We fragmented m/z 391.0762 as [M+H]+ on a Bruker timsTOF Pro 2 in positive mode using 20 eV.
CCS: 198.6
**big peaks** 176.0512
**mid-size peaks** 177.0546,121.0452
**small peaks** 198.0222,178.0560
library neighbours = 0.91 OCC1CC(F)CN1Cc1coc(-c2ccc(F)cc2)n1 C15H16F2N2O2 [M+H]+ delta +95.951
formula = C18H15FN2O5S
precursor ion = C18H16FN2O5S+
rdbe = 12
groups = ester, sulfonamide, benzene ring, aryl fluoride
smiles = Cc1ccc(S(N)(=O)=O)cc1C(=O)OCc1ncc(-c2ccc(F)cc2)o1
